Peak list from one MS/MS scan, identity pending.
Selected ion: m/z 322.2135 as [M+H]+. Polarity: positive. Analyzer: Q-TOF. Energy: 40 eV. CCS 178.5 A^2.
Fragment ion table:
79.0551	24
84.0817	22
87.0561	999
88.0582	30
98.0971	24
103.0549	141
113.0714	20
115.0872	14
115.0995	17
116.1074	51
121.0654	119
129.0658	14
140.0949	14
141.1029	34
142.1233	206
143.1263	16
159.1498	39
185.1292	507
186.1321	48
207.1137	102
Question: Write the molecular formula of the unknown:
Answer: C17H27N3O3
Question: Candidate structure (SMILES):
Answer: c1cccc(C(CO)NC(=O)NCCN2CCOC(C)(C)C2)c1
Question: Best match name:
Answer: 3-[2-(2,2-dimethylmorpholin-4-yl)ethyl]-1-(2-hydroxy-1-phenylethyl)urea
